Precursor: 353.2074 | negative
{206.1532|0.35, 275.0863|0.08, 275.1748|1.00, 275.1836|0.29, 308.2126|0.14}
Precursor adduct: [M+HCOO]-. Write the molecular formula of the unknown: C17H28N2O3. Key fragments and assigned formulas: 308.2126 C17H28N2O3-, 275.1748 C16H23N2O2-, 206.1532 C13H20NO-. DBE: 5. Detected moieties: amide; methoxy. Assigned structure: COCC(NC(=O)C12CC3CC(C)(CC(C)(C3)C1)C2)C(N)=O. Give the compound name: 2-[(3,5-dimethyladamantan-1-yl)formamido]-3-methoxypropanamide. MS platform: Bruker timsTOF Pro 2. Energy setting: 40 eV. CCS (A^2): 183.5.
